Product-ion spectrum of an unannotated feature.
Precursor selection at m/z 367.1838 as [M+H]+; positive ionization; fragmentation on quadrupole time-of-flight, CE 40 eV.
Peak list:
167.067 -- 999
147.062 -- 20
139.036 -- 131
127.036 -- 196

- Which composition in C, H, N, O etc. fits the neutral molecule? C19H24F2N2O3
- 2D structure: CN(CC(=O)O)C1CCN(C(=O)C2(c3ccc(F)cc3F)CCC2)CC1
